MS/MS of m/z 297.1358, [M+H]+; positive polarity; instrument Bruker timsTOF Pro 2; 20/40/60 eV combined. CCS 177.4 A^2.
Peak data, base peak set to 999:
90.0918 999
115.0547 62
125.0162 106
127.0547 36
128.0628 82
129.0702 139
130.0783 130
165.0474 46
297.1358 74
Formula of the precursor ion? C15H22ClN2O2+. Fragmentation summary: 165.0474 C10H10Cl+; 130.0783 C10H10+; 129.0702 C10H9+; 128.0628 C10H8+; 127.0547 C10H7+; 125.0162 C7H6Cl+; 115.0547 C9H7+; 90.0918 C4H12NO+. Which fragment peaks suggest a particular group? 125.0162 = chlorobenzyl. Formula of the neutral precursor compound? C15H21ClN2O2. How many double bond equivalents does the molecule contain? 6. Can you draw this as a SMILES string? CCC(CO)NC(=O)NC1CC(c2ccc(Cl)cc2)C1.
